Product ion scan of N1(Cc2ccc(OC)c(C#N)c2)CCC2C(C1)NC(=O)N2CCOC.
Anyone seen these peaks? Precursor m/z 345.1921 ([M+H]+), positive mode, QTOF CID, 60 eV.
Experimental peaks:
over 30%: m/z 91.055, 146.061
5 to 30%: m/z 77.040, 103.042, 117.058, 118.066, 119.051
up to 5%: m/z 105.034, 116.050
CCS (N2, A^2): 191.2
